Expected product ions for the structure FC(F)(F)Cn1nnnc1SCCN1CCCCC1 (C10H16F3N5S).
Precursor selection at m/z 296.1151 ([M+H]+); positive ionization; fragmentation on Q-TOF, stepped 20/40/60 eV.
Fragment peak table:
84.081, 19 / 98.097, 100 / 112.113, 9 / 144.085, 53 / 154.989, 23 / 183.021, 43 / 268.110, 11 / 296.116, 13
Ion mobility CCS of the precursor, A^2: 157.5
